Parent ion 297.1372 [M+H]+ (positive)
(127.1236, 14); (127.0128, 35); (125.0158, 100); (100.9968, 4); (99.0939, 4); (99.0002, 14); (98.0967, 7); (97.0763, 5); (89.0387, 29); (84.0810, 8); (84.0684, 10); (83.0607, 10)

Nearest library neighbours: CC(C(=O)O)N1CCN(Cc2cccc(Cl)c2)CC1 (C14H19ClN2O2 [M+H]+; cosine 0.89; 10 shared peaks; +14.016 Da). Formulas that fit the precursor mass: C15H21ClN2O2 (+2.6 ppm), C10H18F6N2O (-8.1 ppm), C8H17F5N4O2 (+9.3 ppm); 29 CHNOPSFCl formulas within 10 ppm. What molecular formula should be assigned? C15H21ClN2O2. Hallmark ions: 125.0158 = chlorobenzyl. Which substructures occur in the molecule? carboxylic acid, tertiary amine, benzene ring, piperazine, aryl chloride. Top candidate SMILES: CCC(C(=O)O)N1CCN(Cc2cccc(Cl)c2)CC1. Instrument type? Bruker timsTOF Pro 2. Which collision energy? 60 eV. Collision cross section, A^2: 169.6.
